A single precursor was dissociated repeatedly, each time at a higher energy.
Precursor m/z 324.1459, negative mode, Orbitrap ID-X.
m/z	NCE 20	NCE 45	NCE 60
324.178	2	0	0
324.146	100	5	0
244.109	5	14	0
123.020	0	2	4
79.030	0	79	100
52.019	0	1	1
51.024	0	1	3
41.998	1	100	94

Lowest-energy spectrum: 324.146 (C17H18N5O2-) on top. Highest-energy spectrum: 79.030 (C4H3N2-) on top.
Adduct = [M-H]-
Fragments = 244.109 C13H14N3O2-, 79.030 C4H3N2-, 41.998 CNO-
Formula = C17H19N5O2
Smiles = O=C(Nc1cc(C(N)=O)ccc1N1CCCCC1)c1ccnnc1
